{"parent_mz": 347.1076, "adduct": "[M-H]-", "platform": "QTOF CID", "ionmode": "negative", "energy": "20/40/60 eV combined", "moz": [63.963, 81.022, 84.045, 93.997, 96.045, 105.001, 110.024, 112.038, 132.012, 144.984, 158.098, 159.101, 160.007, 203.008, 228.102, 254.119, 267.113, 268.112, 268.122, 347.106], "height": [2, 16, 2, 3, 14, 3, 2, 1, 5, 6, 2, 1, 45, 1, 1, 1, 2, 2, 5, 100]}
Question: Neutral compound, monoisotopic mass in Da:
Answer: 348.1144
Question: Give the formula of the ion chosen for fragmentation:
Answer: C17H19N2O4S-
Question: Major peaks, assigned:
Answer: 160.007 C5H6NO3S-, 132.012 C4H6NO2S-, 96.045 C5H6NO-, 93.997 CH4NO2S-, 81.022 C4H3NO-
Question: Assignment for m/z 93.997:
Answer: CH4NO2S-
Question: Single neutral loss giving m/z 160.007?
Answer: C12H13NO
Question: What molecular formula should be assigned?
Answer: C17H20N2O4S
Question: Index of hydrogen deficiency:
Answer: 9
Question: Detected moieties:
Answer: amide; sulfonamide; benzene ring; furan
Question: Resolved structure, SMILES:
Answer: C1(NC(=O)c2ccc(S(=O)(=O)NC)o2)CCCCc2ccccc21
Question: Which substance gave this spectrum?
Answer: 5-(methylsulfamoyl)-N-{6,7,8,9-tetrahydro-5H-benzo[7]annulen-5-yl}furan-2-carboxamide
